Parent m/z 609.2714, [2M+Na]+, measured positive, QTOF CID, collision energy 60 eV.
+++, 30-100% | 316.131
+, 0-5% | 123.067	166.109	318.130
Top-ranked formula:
C11H23N3O4S
Report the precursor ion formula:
C22H46N6NaO8S2+
